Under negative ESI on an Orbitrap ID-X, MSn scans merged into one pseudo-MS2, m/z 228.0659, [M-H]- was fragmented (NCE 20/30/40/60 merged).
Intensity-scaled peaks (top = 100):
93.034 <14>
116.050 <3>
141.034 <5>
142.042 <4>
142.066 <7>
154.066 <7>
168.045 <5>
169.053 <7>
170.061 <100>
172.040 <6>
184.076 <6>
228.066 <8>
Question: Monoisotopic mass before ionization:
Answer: 229.0739
Question: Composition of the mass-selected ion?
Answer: C13H10NO3-
Question: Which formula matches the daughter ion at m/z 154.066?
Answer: C11H8N-
Question: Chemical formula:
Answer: C13H11NO3
Question: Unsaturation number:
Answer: 9
Question: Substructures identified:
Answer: carboxylic acid; methoxy; benzene ring; pyridine
Question: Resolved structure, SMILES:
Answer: COc1ccc(-c2cncc(C(=O)O)c2)cc1
